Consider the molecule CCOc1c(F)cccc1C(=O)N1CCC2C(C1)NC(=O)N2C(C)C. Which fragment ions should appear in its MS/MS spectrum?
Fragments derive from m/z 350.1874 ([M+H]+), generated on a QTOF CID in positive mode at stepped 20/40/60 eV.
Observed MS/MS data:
Mz: 139.019; abundance: 1000; label: C7H4FO2+
Mz: 167.051; abundance: 655; label: C9H8FO2+
Mz: 350.188; abundance: 549; label: C18H25FN3O3+
Mz: 139.056; abundance: 342; label: C8H8FO+
Mz: 83.029; abundance: 182; label: C5H4F+
Mz: 111.024; abundance: 123; label: C6H4FO+
Mz: 149.040; abundance: 89; label: C9H6FO+
Mz: 91.055; abundance: 71; label: C7H7+
Mz: 109.045; abundance: 47; label: C7H6F+
Mz: 212.176; abundance: 44
Mz: 322.157; abundance: 43; label: C16H21FN3O3+
Mz: 111.061; abundance: 30; label: C7H8F+
